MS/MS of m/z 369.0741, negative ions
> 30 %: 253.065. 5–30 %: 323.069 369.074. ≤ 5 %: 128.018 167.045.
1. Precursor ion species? [M+HCOO]-
2. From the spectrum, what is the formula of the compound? C12H15F3N2O3S
3. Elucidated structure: Cc1sc(=O)n(CC(=O)N2CCC(O)(C(F)(F)F)C2)c1C
4. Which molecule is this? 3-{2-[3-hydroxy-3-(trifluoromethyl)pyrrolidin-1-yl]-2-oxoethyl}-4,5-dimethyl-2,3-dihydro-1,3-thiazol-2-one
5. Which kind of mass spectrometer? Bruker timsTOF Pro 2
6. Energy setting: 20 eV
7. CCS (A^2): 175.7
